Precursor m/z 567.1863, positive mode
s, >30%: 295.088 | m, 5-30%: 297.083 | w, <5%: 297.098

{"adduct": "[2M+Na]+", "neutral_mass": "272.0983", "formula": "C15H16N2OS", "instrument": "Bruker timsTOF Pro 2", "collision_energy": "20/40/60 eV combined", "ccs": "232.9"}
